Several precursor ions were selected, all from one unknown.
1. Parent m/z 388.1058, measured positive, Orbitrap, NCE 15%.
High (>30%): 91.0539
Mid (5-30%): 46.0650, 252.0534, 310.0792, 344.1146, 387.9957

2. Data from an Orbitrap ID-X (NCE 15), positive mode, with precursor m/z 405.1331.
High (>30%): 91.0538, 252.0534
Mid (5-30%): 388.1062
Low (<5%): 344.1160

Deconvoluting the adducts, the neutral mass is 387.0985 from 388.1058 as [M+H]+, 387.0993 from 405.1331 as [M+NH4]+.
formula	C19H18ClN3O4
fragments	from the [M+NH4]+ precursor, 388.1062 C19H19ClN3O4+; 344.1160 C18H19ClN3O2+; 252.0534 C11H11ClN3O2+; 91.0538 C7H7+
smiles	O=C1Nc2nc(Cl)ccc2C2(CCN(C(=O)OCc3ccccc3)CC2)O1
